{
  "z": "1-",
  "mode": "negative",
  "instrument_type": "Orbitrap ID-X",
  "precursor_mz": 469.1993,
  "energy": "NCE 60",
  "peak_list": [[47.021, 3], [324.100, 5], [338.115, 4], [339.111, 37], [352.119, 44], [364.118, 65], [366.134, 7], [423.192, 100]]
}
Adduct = [M+HCOO]-
Neutral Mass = 424.2012
Formula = C25H24N6O
Fragments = 423.192 C25H23N6O-
Smiles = CN1CCN(c2ccc3nc(-c4ccc5nc(-c6cccc(O)c6)[nH]c5c4)[nH]c3c2)CC1
Name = meta-Hoechst
